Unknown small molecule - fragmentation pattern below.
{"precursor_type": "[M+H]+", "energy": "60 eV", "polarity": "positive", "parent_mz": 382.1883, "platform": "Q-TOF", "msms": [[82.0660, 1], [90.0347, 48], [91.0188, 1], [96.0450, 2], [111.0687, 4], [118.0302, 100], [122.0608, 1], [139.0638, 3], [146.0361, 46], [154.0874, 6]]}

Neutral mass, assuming [M+H]+: 382.1883 - 1.0073 = 381.1810 Da.
Elemental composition C20H23N5O3 (+2.5 ppm, RDBE 12), picked from 58 formulas within 10 ppm.
Product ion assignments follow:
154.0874 C8H12NO2+, loss of C12H12N4O
146.0361 C7H4N3O+, loss of C13H20N2O2
118.0302 C7H4NO+, loss of C13H20N4O2
90.0347 C6H4N+, loss of C14H20N4O3
Possible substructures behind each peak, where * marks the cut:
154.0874 *Nc1cc(OC)cc(OC)c1
146.0361 *C(=O)c1ccc2[nH]nnc2c1
Output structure COc1cc(NC2CCN(C(=O)c3ccc4[nH]nnc4c3)CC2)cc(OC)c1, formula C20H23N5O3.
